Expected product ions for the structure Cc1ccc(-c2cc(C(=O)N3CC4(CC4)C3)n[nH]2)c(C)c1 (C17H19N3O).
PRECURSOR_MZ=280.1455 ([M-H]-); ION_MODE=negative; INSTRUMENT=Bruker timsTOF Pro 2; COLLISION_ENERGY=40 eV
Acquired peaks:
mz = [120.019, 130.066, 171.091, 197.110, 199.090, 226.099, 280.146]
intensity = [2, 8, 19, 3, 6, 100, 12]
ann = ["C5H2N3O-", "", "C11H11N2-", "", "", "C13H12N3O-", "C17H18N3O-"]
CCS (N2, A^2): 178.8
